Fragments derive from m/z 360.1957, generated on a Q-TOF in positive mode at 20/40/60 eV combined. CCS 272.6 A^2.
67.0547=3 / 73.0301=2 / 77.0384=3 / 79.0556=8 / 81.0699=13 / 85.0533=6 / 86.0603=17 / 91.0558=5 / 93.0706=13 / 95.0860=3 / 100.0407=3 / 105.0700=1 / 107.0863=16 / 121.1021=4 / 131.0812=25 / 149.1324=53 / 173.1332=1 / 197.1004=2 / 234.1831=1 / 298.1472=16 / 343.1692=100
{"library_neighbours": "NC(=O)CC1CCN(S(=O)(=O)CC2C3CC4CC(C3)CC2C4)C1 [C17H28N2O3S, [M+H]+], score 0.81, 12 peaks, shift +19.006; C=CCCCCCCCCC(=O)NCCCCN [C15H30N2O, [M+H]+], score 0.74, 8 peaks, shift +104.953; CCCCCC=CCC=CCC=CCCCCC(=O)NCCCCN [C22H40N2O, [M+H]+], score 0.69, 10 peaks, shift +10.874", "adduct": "[M+NH4]+", "neutral_mass": "342.1613", "formula": "C16H26N2O4S", "neutral_losses": "H3N (ammonia from the adduct) to 343.1692", "smiles": "NC(=O)C1CN(S(=O)(=O)CC2C3CC4CC(C3)CC2C4)CCO1"}
